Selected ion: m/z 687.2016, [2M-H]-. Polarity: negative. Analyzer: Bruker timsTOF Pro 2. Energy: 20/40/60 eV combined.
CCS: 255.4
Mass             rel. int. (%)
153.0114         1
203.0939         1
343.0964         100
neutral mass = 344.1040
formula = C17H17ClN4O2
precursor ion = C34H33Cl2N8O4-
fragments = 343.0964 C17H16ClN4O2-
smiles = O=c1cc(CN2CCOC(c3ccc(Cl)cc3)C2)[nH]c2ccnn12
